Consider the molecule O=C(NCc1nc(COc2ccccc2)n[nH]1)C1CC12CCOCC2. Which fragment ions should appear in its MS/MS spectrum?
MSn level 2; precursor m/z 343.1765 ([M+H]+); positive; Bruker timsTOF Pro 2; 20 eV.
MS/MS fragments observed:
77.0392 4
91.0547 6
93.0703 30
111.0671 5
121.0652 2
129.0773 2
139.0757 21
188.0821 11
205.1088 100
231.1242 3
249.1352 9
325.1661 8
343.1769 58
CCS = 190.1
